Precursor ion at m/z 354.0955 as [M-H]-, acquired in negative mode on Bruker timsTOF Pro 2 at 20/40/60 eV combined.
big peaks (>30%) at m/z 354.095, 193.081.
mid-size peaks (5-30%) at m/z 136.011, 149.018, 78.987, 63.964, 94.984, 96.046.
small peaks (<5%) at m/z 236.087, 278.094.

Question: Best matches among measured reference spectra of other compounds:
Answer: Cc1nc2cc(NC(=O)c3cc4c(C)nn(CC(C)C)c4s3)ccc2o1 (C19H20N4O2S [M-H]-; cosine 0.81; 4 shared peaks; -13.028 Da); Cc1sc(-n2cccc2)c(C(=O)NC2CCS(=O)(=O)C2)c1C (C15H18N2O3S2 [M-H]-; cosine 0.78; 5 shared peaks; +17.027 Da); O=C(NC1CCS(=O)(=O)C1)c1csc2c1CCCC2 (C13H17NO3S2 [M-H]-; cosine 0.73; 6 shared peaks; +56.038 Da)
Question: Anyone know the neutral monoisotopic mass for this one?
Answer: 355.1024
Question: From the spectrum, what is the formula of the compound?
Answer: C15H21N3O3S2
Question: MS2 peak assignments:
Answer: 236.087 C11H14N3OS-; 193.081 C10H13N2S-; 149.018 C7H5N2S-; 136.011 C6H4N2S-; 96.046 C5H6NO-; 78.987 CH3O2S-; 63.964 O2S-
Question: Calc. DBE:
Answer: 7
Question: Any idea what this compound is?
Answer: N-(1,1-dioxo-1lambda6-thiolan-3-yl)-3-methyl-1-(2-methylpropyl)-1H-thieno[2,3-c]pyrazole-5-carboxamide
Question: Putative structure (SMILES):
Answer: Cc1nn(CC(C)C)c2sc(C(=O)NC3CCS(=O)(=O)C3)cc12
